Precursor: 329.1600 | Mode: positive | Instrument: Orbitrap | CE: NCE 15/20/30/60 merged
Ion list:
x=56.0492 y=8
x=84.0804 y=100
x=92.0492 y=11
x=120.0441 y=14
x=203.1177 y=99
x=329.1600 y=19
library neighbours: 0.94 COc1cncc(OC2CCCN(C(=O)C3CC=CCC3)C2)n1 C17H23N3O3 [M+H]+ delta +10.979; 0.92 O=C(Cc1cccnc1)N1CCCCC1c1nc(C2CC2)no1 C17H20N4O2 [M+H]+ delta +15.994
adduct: [M+H]+
neutral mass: 328.1535
formula: C17H20N4O3
precursor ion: C17H21N4O3+
groups: amide; methoxy; pyridine; piperidine
smiles: COc1nccnc1OC1CCCN(C(=O)Cc2cccnc2)C1
